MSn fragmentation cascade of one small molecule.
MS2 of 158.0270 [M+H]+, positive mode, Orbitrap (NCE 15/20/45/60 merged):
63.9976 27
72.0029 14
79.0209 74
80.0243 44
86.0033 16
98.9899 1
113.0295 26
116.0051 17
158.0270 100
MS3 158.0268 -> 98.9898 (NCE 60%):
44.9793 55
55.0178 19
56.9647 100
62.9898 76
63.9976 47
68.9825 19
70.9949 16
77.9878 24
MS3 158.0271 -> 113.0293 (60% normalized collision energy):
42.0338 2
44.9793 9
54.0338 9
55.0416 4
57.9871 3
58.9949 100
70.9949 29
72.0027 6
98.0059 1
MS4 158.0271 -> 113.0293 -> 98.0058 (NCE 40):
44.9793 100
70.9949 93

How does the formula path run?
C6H8NO2S+ -(C2H5NO)-> C4H3OS+
C6H8NO2S+ -(CHO2)-> C5H7NS+ -(CH3)-> C4H4NS+
What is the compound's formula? C6H7NO2S. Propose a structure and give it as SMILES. Cc1ncc(CC(=O)O)s1.
